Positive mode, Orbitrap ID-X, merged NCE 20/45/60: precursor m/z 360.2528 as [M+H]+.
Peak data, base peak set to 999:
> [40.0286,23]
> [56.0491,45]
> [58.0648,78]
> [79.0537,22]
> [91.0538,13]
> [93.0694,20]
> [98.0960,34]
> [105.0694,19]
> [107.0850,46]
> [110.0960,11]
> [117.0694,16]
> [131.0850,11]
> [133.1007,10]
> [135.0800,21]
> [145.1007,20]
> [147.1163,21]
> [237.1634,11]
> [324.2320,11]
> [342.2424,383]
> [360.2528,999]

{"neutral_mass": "359.2460", "fragments": "342.2424 C22H32NO2+, 107.0850 C8H11+, 58.0648 C3H8N+", "formula": "C22H33NO3", "groups": "alcohol, tertiary amine, piperidine", "smiles": "C=C1C2CC3(C1O)C1CC4C5(C)CCC(O)C4(C1N(CC)C5)C3CC2O", "name": "12-epi-Napelline", "main_genus": "Aconitum"}
